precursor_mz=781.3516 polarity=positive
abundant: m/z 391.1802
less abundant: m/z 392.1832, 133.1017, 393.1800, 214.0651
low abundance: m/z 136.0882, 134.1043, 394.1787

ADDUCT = [2M+H]+
FORMULA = C19H26N4O3S
FRAGMENTS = 133.1017 C10H13+
SMILES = C1Cc2c(cnn2C)C(C(=O)NCc2ccc(C(C)C)cc2)N1S(C)(=O)=O
INSTRUMENT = Bruker timsTOF Pro 2
COLLISION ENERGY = 20/40/60 eV combined
CCS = 278.9
